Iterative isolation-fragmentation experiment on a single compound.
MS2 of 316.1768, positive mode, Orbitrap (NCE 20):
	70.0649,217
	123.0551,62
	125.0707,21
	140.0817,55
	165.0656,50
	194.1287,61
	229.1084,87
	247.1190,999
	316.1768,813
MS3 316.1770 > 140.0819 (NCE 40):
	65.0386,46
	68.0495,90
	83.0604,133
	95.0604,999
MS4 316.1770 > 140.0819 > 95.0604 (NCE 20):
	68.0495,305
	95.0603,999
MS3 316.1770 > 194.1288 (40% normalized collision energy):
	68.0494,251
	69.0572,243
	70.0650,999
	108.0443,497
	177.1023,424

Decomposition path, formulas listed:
C16H22N5O2+ -(C10H12N2O)-> C6H10N3O+ -(CH3NO)-> C5H7N2+
C16H22N5O2+ -(C6H6N2O)-> C10H16N3O+
Adduct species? [M+H]+. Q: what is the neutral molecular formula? C16H21N5O2. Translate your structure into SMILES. Cc1cnn(CC(=O)NCc2ccncc2OC2CCNC2)c1.
